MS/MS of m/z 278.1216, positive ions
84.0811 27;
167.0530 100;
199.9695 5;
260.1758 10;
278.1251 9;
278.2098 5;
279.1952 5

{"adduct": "[M+H-H2O]+", "neutral_mass": "295.1242", "formula": "C15H21NO3S", "diagnostic_ions": "84.0811 = tetrahydropyridinium (piperidine type)", "smiles": "Cc1ccc(CCCC(=O)N2CCCCC2C(=O)O)s1", "instrument": "Bruker timsTOF Pro 2", "collision_energy": "20 eV", "ccs": "154.8"}
